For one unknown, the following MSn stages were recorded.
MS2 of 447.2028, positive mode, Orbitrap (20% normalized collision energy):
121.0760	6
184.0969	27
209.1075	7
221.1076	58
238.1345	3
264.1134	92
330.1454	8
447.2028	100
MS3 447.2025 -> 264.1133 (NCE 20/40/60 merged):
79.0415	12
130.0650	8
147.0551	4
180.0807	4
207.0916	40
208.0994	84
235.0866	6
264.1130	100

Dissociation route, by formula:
C25H27N4O4+ -(C9H13NO3)-> C16H14N3O+
Adduct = [M+H]+
Formula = C25H26N4O4
Smiles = c1(NC(=O)NCC(c2cccnc2)c2c[nH]c3ccccc23)cc(OC)c(OC)c(OC)c1
Name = 1-[2-(1H-INDOL-3-YL)-2-(PYRIDIN-3-YL)ETHYL]-3-(3,4,5-TRIMETHOXYPHENYL)UREA
